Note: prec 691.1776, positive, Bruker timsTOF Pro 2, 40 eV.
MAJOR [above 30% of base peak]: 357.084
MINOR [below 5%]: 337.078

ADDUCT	[2M+Na]+
FORMULA	C14H14F4N2O3
RDBE	7
